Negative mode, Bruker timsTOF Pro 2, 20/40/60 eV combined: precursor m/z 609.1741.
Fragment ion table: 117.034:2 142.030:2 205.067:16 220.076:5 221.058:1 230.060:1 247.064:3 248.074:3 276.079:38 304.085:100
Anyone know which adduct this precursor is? [2M-H]-. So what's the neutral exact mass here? 305.0913. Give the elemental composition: C16H11N5O2. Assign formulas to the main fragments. 304.085 C16H10N5O2-; 220.076 C15H10NO-. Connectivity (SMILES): [nH]1nnc(-c2cccc(NC(=O)c3cc4ccccc4o3)c2)n1.
